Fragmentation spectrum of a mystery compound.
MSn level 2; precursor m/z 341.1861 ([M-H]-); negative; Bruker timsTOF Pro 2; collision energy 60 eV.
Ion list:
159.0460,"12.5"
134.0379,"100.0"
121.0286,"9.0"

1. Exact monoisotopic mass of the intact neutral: 342.1943
2. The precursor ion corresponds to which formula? C20H25N2O3-
3. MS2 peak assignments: 134.0379 C8H6O2-; 121.0286 C7H5O2-
4. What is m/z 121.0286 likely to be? C7H5O2-
5. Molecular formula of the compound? C20H26N2O3
6. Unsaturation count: 9
7. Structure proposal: COc1ccc(CCC2CCCCN2C(=O)c2ccc[nH]2)cc1OC
8. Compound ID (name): 2-[2-(3,4-dimethoxyphenyl)ethyl]-1-(1H-pyrrole-2-carbonyl)piperidine
